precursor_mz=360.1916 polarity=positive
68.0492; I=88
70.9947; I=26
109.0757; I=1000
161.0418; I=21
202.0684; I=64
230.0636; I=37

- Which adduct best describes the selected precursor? [M+H]+
- How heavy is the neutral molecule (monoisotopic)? 359.1845
- Formula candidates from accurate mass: C17H27F2N3OS (+0.1 ppm), C19H25N3O4 (-0.5 ppm), C14H25F4N3O3 (+3.1 ppm), C19H28ClF2NO (+4.4 ppm); 25 CHNOPSFCl formulas within 5 ppm
- What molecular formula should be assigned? C19H25N3O4
- Assign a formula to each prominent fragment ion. 109.0757 C6H9N2+, 68.0492 C4H6N+
- 2D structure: c12cc(OC)c(OC)cc1CCN(Cc1cn(C)nc1C)C2CC(=O)O
- What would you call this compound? 2-{2-[(1,3-dimethyl-1H-pyrazol-4-yl)methyl]-6,7-dimethoxy-1,2,3,4-tetrahydroisoquinolin-1-yl}acetic acid
- Instrument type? Orbitrap ID-X
- Collision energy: NCE 60
